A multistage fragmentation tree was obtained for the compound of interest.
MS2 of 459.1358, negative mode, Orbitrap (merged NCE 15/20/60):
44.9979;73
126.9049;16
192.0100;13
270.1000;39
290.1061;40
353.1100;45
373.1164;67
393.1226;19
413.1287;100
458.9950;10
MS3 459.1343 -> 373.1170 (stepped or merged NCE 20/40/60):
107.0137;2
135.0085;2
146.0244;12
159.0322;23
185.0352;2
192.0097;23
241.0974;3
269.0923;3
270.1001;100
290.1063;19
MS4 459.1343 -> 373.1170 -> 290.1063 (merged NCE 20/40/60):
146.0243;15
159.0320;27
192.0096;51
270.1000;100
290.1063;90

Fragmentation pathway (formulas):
C18H21F6N2O5- -(CH4F2O2)-> C17H17F4N2O3- -(C2H2F3)-> C15H15FN2O3-
What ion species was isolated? [M+HCOO]-
Predicted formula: C17H20F6N2O3
Assigned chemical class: Benzenoids > Benzene and substituted derivatives > Benzoic acids and derivatives
Annotation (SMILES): O=C(NCC1CCCCN1)c1cc(OCC(F)(F)F)ccc1OCC(F)(F)F
Identified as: flecainide
